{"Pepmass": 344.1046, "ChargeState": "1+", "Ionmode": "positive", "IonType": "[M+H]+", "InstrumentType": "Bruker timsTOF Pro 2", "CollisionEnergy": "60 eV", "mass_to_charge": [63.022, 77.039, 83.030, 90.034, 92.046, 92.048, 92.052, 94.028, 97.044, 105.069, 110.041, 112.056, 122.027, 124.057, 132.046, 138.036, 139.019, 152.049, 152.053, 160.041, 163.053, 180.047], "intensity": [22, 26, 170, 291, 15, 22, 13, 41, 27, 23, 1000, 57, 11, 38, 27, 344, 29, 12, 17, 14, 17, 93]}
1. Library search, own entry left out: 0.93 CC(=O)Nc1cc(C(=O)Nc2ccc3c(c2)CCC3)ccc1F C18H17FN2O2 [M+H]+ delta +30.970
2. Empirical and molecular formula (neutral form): C17H14FN3O4
3. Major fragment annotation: 180.047 C9H7FNO2+; 138.036 C7H5FNO+; 110.041 C6H5FN+
4. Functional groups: amide; benzene ring; aryl fluoride
5. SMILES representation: CC(=O)Nc1cc(C(=O)Nc2ccc3c(c2)oc(=O)n3C)ccc1F
